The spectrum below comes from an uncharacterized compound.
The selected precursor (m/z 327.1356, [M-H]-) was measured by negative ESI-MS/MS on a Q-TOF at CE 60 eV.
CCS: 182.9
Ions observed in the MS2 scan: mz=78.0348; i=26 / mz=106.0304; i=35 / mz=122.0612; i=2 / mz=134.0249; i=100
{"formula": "C18H20N2O4", "smiles": "COc1ccc(NC(=O)C2CCCN2C(=O)c2ccoc2C)cc1"}
